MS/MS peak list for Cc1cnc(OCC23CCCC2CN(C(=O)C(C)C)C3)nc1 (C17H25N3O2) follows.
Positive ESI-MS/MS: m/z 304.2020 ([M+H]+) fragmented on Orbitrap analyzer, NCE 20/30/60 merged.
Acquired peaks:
minor (≤ 5 %): 43.054 / 79.054. moderate (5–30 %): 95.085 / 107.085 / 111.055 / 304.202. major (> 30 %): 124.112 / 194.154.
